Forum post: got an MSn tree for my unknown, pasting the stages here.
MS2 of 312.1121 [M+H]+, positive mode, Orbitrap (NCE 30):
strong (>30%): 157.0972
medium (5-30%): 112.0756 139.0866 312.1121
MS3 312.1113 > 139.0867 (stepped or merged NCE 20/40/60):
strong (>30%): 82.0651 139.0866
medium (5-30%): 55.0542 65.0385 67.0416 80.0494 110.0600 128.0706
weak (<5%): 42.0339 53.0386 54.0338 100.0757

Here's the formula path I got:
C14H19ClN3O3+ -(C7H8ClNO2)-> C7H11N2O+
Question: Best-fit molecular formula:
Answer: C14H18ClN3O3
Question: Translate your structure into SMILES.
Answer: NC(=O)C1(O)CCCN(CC(=O)Nc2ccccc2Cl)C1
